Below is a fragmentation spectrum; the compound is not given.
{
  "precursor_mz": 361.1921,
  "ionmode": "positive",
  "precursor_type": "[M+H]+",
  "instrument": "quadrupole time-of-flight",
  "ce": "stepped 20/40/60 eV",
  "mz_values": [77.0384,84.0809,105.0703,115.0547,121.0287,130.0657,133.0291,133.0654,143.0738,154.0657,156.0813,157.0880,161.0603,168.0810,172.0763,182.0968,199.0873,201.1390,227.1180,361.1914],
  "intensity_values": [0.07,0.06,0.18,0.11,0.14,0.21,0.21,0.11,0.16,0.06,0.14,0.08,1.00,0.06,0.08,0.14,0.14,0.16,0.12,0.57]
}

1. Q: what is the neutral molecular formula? C23H24N2O2
2. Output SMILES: C=CCOc1ccccc1C(=O)N1CCC(c2c[nH]c3ccccc23)CC1
